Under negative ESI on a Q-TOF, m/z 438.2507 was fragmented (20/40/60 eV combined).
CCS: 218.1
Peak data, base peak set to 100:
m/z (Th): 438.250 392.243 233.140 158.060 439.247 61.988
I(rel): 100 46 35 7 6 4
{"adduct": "[M+HCOO]-", "formula": "C23H31N5O", "smiles": "CN1CCC(NC(=O)NC2CCN(Cc3ccncc3)CC2)C1c1ccccc1"}
